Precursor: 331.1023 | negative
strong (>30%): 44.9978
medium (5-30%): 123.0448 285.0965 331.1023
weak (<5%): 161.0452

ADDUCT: [M+HCOO]-
FORMULA: C13H18O7
FRAGMENTS: 285.0965 C13H17O7-, 123.0448 C7H7O2-, 44.9978 CHO2-
GROUPS: alcohol; glycoside; benzene ring
SMILES: C1(CO)OC(Oc2ccc(CO)cc2)C(O)C(O)C1O
NAME: Gastrodin
REPORTED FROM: Gastrodia elata, Gymnadenia conopsea, Anoectochilus formosanus, Anoectochilus koshunensis
INSTRUMENT: Orbitrap ID-X
COLLISION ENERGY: NCE 15
